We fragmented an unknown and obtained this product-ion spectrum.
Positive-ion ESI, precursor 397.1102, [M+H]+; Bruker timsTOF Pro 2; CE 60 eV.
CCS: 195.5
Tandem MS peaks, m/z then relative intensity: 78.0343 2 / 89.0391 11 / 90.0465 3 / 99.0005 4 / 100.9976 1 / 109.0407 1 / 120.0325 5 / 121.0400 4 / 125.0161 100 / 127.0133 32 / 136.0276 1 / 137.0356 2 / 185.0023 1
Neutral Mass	396.1023
Formula	C17H21ClN4O3S
Groups	sulfonamide, urea, benzene ring, pyridine, aryl chloride
Smiles	CCN(Cc1cccc(Cl)c1)C(=O)Nc1ccc(S(=O)(=O)N(C)C)cn1
